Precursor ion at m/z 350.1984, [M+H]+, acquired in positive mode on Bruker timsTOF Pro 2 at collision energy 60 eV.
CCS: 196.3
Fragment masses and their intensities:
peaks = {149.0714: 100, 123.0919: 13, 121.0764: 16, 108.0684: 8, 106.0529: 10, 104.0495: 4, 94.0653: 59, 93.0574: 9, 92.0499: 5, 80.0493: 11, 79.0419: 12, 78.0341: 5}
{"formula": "C20H23N5O", "smiles": "CC(C)n1nc(-c2ccccc2)cc1NC(=O)c1ccc(N(C)C)nc1"}
